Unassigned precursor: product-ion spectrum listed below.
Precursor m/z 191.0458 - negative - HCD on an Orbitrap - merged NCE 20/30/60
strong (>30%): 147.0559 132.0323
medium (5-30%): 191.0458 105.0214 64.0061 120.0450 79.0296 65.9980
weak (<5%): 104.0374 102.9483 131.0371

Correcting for [M-H]-, the parent compound comes out at 191.0458 + 1.0073 = 192.0531 Da.
How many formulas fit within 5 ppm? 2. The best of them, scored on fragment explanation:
C7H10F2N2S -1.0 ppm, 8%
C9H8N2O3 -2.2 ppm, 98%
m/z 147.0559 fits C8H7N2O- from C9H8N2O3 but has no sub-formula in C7H10F2N2S.
Final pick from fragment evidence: C9H8N2O3, at -2.2 ppm, RDBE 7.
Annotated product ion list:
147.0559 C8H7N2O-, loss of carbon dioxide (CO2)
132.0323 C7H4N2O-, loss of C2H3O2
104.0374 C6H4N2-, loss of C3H3O3
Bond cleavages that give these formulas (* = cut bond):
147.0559 *c1cc(O)c2cnn(C)c2c1
132.0323 *c1cc(O)c2cnn(*)c2c1
Output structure Cn1ncc2c(O)cc(C(=O)O)cc21, formula C9H8N2O3.
